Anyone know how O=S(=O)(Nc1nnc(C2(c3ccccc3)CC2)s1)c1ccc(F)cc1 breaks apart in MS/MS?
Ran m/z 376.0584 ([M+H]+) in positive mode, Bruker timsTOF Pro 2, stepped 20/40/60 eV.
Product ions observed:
-----
95.0298: 101 <C6H4F+>
115.0548: 74
130.0659: 102
143.0733: 72
147.0271: 70
148.0264: 56
149.0427: 50
174.0378: 254
176.0538: 66
216.0595: 66 <C11H10N3S+>
217.0671: 110
376.0592: 999 <C17H15FN3O2S2+>
-----
